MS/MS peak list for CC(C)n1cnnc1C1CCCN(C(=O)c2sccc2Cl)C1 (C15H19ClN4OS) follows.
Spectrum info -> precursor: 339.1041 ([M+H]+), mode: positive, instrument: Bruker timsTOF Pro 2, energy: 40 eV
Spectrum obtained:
136.0876  0.11 <C7H10N3+> / 144.9517  1.00 <C5H2ClOS+> / 162.0672  0.03 / 179.0940  0.24 / 297.0579  0.05 <C12H14ClN4OS+>
